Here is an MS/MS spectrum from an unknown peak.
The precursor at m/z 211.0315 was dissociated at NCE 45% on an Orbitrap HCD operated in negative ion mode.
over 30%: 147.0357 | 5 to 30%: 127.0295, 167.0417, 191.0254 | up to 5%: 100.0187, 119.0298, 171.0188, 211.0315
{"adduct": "[M-H]-", "neutral_mass": "212.0397", "precursor_ion": "C9H5F2N2O2-", "fragments": "167.0417 C8H5F2N2-; 147.0357 C8H4FN2-; 127.0295 C8H3N2-", "neutral_losses": "CO2 (carbon dioxide) to 167.0417", "formula": "C9H6F2N2O2", "rdbe": "7", "groups": "carboxylic acid, benzene ring, imidazole", "smiles": "O=C(O)c1ccc2nc(C(F)F)[nH]c2c1"}
